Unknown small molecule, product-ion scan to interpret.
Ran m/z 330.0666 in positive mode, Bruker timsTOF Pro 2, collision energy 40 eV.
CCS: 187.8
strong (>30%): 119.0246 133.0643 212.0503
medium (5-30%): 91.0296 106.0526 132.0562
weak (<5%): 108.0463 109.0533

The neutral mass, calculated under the [M+H]+ assumption, is 330.0666 - 1.0073 = 329.0593 Da.
Formula: C14H11N5O3S, +3.2 ppm, RDBE 12 (one of 82 candidates at 10 ppm).
The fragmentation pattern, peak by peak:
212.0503 C8H10N3O2S+, loss of C6H2N2O
132.0562 C7H6N3+, loss of C7H6N2O3S
119.0246 C6H3N2O+, loss of C8H9N3O2S
91.0296 C5H3N2+, loss of C9H9N3O3S
Structural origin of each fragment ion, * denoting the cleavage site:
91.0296 *c1cc(C#N)c[nH]1
Verdict: CS(=O)(=O)Nc1ccc(-c2noc(-c3cc(C#N)c[nH]3)n2)cc1 (formula C14H11N5O3S).
